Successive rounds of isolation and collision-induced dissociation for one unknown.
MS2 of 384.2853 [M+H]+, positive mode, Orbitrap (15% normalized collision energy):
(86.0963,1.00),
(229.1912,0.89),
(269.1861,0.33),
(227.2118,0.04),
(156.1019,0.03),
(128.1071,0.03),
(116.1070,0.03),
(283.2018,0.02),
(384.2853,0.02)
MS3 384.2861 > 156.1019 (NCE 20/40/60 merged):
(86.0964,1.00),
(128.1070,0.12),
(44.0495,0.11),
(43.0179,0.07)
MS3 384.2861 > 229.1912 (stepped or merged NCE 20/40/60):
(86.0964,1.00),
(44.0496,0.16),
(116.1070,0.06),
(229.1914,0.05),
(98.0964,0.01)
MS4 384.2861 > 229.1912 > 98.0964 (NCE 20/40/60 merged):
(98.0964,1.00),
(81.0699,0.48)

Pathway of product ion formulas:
C20H38N3O4+ -(C12H24N2O2)-> C8H14NO2+
C20H38N3O4+ -(C8H13NO2)-> C12H25N2O2+ -(C6H13NO2)-> C6H12N+
- Formula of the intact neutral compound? C20H37N3O4
- What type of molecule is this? Organic acids and derivatives > Carboxylic acids and derivatives > Amino acids, peptides, and analogues
- Identity: Calpain inhibitor I
- Write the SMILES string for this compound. CCCCC(C=O)NC(=O)C(CC(C)C)NC(=O)C(CC(C)C)NC(C)=O
